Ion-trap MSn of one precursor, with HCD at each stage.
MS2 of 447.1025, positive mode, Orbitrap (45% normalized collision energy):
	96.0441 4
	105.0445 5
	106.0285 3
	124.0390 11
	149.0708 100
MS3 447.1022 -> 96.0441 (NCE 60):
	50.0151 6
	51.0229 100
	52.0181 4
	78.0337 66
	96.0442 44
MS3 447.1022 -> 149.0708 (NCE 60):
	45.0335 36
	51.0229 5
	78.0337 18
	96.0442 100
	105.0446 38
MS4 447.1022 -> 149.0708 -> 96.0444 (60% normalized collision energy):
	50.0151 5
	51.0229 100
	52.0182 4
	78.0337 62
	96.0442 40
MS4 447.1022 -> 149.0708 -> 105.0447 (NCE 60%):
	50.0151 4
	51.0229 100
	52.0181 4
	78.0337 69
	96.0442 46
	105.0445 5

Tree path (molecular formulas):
C20H24BrN4O3+ -(C15H18BrN3O2)-> C5H6NO+
C20H24BrN4O3+ -(C12H15BrN2O2)-> C8H9N2O+ -(C3H3N)-> C5H6NO+
C20H24BrN4O3+ -(C12H15BrN2O2)-> C8H9N2O+ -(C2H4O)-> C6H5N2+
adduct	[M+H]+
formula	C20H23BrN4O3
smiles	O=C(NCCN1CCN(C(=O)COc2ccc(Br)cc2)CC1)c1ccccn1
